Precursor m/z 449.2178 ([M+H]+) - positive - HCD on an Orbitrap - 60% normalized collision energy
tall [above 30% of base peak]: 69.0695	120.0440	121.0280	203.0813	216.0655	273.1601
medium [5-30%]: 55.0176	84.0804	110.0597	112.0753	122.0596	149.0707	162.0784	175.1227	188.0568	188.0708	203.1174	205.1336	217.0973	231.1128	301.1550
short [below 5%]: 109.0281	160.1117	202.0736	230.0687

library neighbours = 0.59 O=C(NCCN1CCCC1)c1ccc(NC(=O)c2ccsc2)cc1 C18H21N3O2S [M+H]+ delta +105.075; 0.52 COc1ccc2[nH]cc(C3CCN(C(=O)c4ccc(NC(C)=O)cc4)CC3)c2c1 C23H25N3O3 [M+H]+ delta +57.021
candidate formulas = C25H28N4O4 (-1.2 ppm), C18H33F4N2O4P (-2.0 ppm), C19H37N4O2PS2 (+2.2 ppm), C18H25FN10O3 (+2.3 ppm), C26H24N8 (-4.2 ppm); 81 CHNOPSFCl formulas within 5 ppm
formula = C25H28N4O4
smiles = COc1ccccc1-c1noc(CCCC(=O)Nc2ccc(C(=O)N3CCCCC3)cc2)n1
name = 4-[3-(2-methoxyphenyl)-1,2,4-oxadiazol-5-yl]-N-[4-(piperidin-1-ylcarbonyl)phenyl]butanamide
